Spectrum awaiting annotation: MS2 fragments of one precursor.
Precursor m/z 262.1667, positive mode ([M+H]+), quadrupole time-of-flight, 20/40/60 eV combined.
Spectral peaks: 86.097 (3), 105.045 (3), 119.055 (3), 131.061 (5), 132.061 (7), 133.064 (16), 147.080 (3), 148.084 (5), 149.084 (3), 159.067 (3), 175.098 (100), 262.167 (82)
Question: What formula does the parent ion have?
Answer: C13H20N5O+
Question: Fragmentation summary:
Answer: 175.098 C9H11N4+
Question: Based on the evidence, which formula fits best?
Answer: C13H19N5O
Question: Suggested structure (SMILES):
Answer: CCN(C)C(=O)C(C)Nc1ccnc2c1cnn2C
Question: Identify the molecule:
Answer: N-ethyl-N-methyl-2-({1-methyl-1H-pyrazolo[3,4-b]pyridin-4-yl}amino)propanamide
